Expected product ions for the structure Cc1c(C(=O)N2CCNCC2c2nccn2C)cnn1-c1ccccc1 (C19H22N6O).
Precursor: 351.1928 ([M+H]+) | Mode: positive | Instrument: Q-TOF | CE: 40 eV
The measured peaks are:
83.0609 6 <C4H7N2+>
97.0766 5 <C5H9N2+>
185.0714 100 <C11H9N2O+>
228.1136 5 <C13H14N3O+>
269.1403 5 <C15H17N4O+>
